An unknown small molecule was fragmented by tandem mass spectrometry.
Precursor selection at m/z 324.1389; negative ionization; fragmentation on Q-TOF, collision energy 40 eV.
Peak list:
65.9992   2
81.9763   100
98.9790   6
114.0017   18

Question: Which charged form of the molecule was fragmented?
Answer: [M-H]-
Question: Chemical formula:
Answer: C15H23N3O3S
Question: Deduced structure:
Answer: COc1cc(C(=O)NC2CC(N3CCOCC3)C2(C)C)sn1
